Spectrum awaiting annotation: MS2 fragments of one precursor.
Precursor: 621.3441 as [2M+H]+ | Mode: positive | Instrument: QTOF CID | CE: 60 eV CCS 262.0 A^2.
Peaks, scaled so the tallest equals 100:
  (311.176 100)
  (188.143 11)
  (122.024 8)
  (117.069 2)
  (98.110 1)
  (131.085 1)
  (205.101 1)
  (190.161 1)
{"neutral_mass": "310.1681", "precursor_ion": "C38H45N4O4+", "fragments": "311.176 C19H23N2O2+; 188.143 C13H18N+; 122.024 C6H4NO2+", "formula": "C19H22N2O2", "rdbe": "10", "groups": "amide, benzene ring, pyridine, piperidine", "smiles": "c1(C(=O)N2CCC(CCc3ccccc3)CC2)cc[nH]c(=O)c1"}
